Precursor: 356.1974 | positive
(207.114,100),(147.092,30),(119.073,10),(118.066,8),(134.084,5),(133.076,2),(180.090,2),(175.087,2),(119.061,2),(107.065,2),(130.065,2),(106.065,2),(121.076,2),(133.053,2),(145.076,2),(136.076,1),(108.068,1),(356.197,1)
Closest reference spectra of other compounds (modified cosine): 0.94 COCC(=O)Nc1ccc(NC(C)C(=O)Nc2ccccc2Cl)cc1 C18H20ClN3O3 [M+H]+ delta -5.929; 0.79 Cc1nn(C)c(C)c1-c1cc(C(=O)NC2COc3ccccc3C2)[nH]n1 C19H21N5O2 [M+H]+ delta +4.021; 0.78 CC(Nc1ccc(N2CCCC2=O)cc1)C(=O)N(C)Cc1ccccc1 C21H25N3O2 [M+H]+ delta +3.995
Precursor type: [M+H]+
neutral_monoisotopic_mass: 355.1896
Which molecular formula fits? C20H25N3O3
Major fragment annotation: 207.114 C11H15N2O2+; 147.092 C9H11N2+; 134.084 C8H10N2+; 119.073 C8H9N+; 118.066 C8H8N+
Rings/DBs: 10
In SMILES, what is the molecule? COCC(=O)Nc1ccc(NC(C)C(=O)Nc2cc(C)ccc2C)cc1
So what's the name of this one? N-(2,5-dimethylphenyl)-2-{[4-(2-methoxyacetamido)phenyl]amino}propanamide
Instrument: Bruker timsTOF Pro 2
Collision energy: stepped 20/40/60 eV
Collision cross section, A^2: 200.8
